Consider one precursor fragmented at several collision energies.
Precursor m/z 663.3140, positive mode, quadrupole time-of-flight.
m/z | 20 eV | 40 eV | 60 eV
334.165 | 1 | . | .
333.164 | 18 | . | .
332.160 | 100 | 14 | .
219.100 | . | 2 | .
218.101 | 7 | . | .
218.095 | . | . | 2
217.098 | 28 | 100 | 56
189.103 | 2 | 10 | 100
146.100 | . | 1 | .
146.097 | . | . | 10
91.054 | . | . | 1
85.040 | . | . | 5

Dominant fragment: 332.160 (C17H22N3O4+) at low energy, 189.103 (C11H13N2O+) at high energy.
Adduct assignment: [2M+H]+. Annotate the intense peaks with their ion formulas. 332.160 C17H22N3O4+; 217.098 C12H13N2O2+; 189.103 C11H13N2O+. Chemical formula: C17H21N3O4. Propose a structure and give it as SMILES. O=C(O)C1CCCN1C(=O)CN1CCC(c2ccccc2)NC1=O.
